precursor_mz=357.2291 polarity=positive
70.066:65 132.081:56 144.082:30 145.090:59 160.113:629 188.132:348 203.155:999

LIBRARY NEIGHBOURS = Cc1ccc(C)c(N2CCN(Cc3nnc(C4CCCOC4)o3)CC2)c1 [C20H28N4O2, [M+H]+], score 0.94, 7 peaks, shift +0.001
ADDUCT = [M+H]+
CANDIDATE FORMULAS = C20H28N4O2 (+1.7 ppm), C18H33N2O3P (-3.0 ppm), C15H29ClN8 (+4.1 ppm), C14H30F2N4O4 (-4.7 ppm), C20H33FO2S (+9.2 ppm); 36 CHNOPSFCl formulas within 10 ppm
FORMULA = C20H28N4O2
SMILES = Cc1cccc(N2CCN(Cc3nnc(C4CCCOC4)o3)CC2)c1C
INSTRUMENT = Bruker timsTOF Pro 2
COLLISION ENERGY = 40 eV
CCS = 189.8
